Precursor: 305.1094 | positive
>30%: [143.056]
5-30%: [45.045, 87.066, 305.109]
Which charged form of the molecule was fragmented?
[M+H]+
Possible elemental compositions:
C10H16N4O7 (+0.7 ppm), C13H18ClF5 (+1.3 ppm), C19H13FN2O (+3.1 ppm), C11H17F5N2S (-3.7 ppm); 27 CHNOPSFCl formulas within 5 ppm
What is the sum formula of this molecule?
C10H16N4O7
Unsaturation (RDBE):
5
Which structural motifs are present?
alcohol; glycoside; pyrimidine
Canonical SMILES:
Nc1nc(=O)c(OC2OC(CO)C(O)C(O)C2O)c(N)[nH]1
Record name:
Vicine
Instrument:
Orbitrap ID-X
Which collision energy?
NCE 20/30/60 merged
